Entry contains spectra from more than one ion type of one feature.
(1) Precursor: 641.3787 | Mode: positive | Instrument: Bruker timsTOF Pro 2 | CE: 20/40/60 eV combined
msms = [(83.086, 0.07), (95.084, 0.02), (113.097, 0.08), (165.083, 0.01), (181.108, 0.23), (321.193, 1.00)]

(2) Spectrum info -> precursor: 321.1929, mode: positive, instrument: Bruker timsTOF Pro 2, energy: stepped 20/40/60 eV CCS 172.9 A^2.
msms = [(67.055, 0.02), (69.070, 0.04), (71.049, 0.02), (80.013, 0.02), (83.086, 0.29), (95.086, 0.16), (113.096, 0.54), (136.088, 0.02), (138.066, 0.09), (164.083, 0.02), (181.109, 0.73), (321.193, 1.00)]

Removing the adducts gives 320.1857 from 641.3787 as [2M+H]+; 320.1856 from 321.1929 as [M+H]+.
{"formula": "C16H24N4O3", "fragments": "from the [M+H]+ precursor, 181.109 C8H13N4O+; 138.066 C6H8N3O+; 113.096 C7H13O+; 95.086 C7H11+; 83.086 C6H11+", "smiles": "CC(C)C1CCOC1C(=O)N1CCN(c2ccc(=O)[nH]n2)CC1"}
